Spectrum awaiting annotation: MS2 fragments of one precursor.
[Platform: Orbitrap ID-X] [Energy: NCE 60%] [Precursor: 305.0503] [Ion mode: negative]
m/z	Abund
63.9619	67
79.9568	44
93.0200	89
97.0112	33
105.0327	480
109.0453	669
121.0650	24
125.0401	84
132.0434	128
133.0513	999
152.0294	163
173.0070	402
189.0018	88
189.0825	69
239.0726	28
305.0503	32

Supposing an [M-H]- ion, M works out to 305.0503 + 1.0073 = 306.0576 Da.
Entry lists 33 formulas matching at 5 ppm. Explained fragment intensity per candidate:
C10H9F3N4O4 0.0 ppm, 88%
C13H11FN4O2S -3.6 ppm, 96%
C13H8F2N4O3 +3.7 ppm, 87%
The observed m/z 63.9619 matches O2S-, which is contained in C13H11FN4O2S and absent from C10H9F3N4O4.
Since C13H11FN4O2S explains more fragment intensity than any rival, it was chosen (-3.6 ppm, RDBE 10).
Peak-by-peak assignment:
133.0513 C6H5N4-, loss of C7H5FO2S
132.0434 C6H4N4-, loss of C7H6FO2S
109.0453 C7H6F-, loss of C6H4N4O2S
63.9619 O2S-, loss of C13H10FN4
Putative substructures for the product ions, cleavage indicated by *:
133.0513 *Nc1cccn2cnnc12
132.0434 *Nc1cccn2cnnc12
109.0453 *c1ccc(F)c(C)c1
Everything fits 4-FLUORO-3-METHYL-N-{[1,2,4]TRIAZOLO[4,3-A]PYRIDIN-8-YL}BENZENE-1-SULFONAMIDE, C13H11FN4O2S, SMILES Cc1cc(S(=O)(=O)Nc2cccn3cnnc23)ccc1F.
